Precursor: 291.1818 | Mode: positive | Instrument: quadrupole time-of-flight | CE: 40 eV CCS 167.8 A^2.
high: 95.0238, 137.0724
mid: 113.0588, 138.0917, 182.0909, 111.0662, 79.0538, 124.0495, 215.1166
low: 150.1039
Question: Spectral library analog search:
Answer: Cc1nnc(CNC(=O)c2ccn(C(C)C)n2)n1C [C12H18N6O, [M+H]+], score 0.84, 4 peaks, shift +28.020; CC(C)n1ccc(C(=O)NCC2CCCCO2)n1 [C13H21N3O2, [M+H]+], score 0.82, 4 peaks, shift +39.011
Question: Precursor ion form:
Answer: [M+H-H2O]+
Question: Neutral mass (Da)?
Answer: 308.1848
Question: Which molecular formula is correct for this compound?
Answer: C15H24N4O3
Question: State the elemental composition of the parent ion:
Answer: C15H23N4O2+
Question: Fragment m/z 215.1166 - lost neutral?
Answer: C2H8N2O
Question: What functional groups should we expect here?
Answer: amide; alcohol; piperidine; imidazole
Question: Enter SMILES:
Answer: CNC(=O)CC1(O)CCCN(C(=O)c2cn(C(C)C)cn2)C1
